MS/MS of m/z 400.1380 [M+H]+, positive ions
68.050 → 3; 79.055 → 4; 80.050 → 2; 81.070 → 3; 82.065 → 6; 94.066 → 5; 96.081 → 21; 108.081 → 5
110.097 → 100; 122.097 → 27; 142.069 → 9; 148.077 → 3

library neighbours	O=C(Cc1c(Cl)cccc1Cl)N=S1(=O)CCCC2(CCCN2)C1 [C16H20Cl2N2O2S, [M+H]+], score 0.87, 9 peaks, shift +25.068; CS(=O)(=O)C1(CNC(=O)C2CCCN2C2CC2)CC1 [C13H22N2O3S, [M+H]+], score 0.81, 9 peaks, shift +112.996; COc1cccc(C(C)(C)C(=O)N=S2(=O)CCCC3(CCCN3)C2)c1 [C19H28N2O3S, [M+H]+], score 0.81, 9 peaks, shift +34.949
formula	C17H25N3O4S2
rdbe	7
smiles	CCNS(=O)(=O)c1ccc(C(=O)N=S2(=O)CCCC3(CCCN3)C2)cc1
instrument	Orbitrap ID-X
collision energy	60% (normalized)
